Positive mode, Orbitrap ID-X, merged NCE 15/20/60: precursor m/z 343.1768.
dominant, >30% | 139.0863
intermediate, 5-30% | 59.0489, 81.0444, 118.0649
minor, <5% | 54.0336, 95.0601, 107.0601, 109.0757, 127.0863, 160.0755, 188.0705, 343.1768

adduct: [M+H]+
formula: C18H22N4O3
smiles: c1ccc2c(c1)N(C(C)=O)C(C(=O)NCc1cnn(CCOC)c1)C2
name: (2S)-1-acetyl-N-{[1-(2-methoxyethyl)-1H-pyrazol-4-yl]methyl}-2,3-dihydro-1H-indole-2-carboxamide
